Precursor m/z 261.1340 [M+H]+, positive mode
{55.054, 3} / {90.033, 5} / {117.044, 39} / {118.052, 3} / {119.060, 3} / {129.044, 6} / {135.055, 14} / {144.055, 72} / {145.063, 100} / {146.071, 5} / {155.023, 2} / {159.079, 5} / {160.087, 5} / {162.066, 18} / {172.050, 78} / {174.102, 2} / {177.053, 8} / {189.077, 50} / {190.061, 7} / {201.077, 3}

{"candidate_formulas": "C13H24OS2 (-0.5 ppm), C13H16N4O2 (-2.3 ppm), C8H16F4N4O (+2.7 ppm); 6 CHNOPSFCl formulas within 5 ppm", "formula": "C13H16N4O2", "smiles": "CCC(CO)NC(=O)c1ccc2c(N)ncnc2c1", "instrument": "Orbitrap ID-X", "collision_energy": "60% (normalized)"}
